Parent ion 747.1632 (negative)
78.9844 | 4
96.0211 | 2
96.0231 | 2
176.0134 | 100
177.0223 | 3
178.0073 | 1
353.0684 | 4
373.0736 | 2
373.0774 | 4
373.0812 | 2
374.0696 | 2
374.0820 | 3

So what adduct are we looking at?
[2M-H]-
What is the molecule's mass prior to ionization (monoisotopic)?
374.0860
Best-fit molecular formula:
C14H16F2N4O4S
Which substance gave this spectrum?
1-[2-(2,4-difluorophenyl)propyl]-3-[3-(methanesulfonylmethyl)-1,2,4-oxadiazol-5-yl]urea
Annotation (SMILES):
CC(CNC(=O)Nc1nc(CS(C)(=O)=O)no1)c1ccc(F)cc1F
MS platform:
Bruker timsTOF Pro 2
Which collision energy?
60 eV
Collision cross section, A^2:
260.6
